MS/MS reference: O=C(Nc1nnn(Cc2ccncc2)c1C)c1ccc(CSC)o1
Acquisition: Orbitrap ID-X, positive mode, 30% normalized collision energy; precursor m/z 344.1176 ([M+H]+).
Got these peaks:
m=155.0161;h=100(C7H7O2S+) m=145.0760;h=32 m=94.0651;h=25(C6H8N+) m=199.0866;h=19 m=240.1132;h=18 m=160.0869;h=16
m=133.0761;h=8 m=81.0335;h=8(C5H5O+) m=92.0495;h=7(C6H6N+) m=212.1185;h=7 m=134.0237;h=5 m=197.0947;h=5
m=223.0537;h=4 m=107.0604;h=4 m=227.0817;h=4 m=93.0573;h=4(C6H7N+)
